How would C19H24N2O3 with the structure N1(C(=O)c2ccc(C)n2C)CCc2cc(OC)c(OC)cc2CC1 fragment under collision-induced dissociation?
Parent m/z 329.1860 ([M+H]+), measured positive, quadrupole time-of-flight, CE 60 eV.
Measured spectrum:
msms <- data.frame(peak_mz = c(94.0652, 115.0545, 117.0702, 122.0603, 145.0652, 160.0863, 161.0608, 163.0762),
  relInt = c(25, 10, 14, 100, 23, 13, 11, 14))
